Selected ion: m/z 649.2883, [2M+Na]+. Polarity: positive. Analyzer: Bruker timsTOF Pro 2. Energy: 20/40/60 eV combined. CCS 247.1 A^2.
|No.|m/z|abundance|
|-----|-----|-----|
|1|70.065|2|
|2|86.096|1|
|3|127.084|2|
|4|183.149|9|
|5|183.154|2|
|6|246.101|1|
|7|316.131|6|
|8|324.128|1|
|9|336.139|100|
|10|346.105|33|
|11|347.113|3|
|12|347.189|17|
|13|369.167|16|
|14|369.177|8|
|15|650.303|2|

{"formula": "C16H21F2NO3", "smiles": "COC1(C)CCCN(C(=O)c2cccc(OC(F)F)c2)CC1", "name": "1-[3-(difluoromethoxy)benzoyl]-4-methoxy-4-methylazepane"}
